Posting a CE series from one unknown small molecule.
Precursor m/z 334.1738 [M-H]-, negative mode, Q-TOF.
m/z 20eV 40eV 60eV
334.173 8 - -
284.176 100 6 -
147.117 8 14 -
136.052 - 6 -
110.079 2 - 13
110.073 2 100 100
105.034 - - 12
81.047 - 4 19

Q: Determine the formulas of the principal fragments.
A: 284.176 C17H22N3O-; 147.117 C11H15-
Q: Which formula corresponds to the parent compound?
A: C18H23F2N3O
Q: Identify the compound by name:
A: N-{2-[1-(difluoromethyl)-1H-imidazol-2-yl]ethyl}-3-methyl-2-phenylpentanamide
Q: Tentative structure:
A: CCC(C)C(C(=O)NCCc1nccn1C(F)F)c1ccccc1
